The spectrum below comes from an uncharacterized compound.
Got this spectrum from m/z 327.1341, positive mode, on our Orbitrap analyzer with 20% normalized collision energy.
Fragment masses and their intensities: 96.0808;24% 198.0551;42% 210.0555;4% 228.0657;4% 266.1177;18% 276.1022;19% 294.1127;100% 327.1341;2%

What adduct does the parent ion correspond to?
[M+H]+
Neutral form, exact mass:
326.1267
Ion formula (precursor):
C18H19N2O4+
Fragment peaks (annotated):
294.1127 C18H16NO3+; 276.1022 C18H14NO2+; 266.1177 C17H16NO2+; 210.0555 C13H8NO2+; 198.0551 C12H8NO2+; 96.0808 C6H10N+
Which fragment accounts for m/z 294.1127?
C18H16NO3+
Mass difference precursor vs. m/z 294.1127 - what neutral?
H3NO
Formula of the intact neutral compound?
C18H18N2O4
What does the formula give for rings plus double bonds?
11
Which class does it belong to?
Isoquinolines and derivatives / Isoquinolones and derivatives
What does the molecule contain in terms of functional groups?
amide; imide; benzene ring
Which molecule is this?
scriptaid
Structural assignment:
O=C(CCCCCN1C(=O)c2cccc3cccc(c23)C1=O)NO
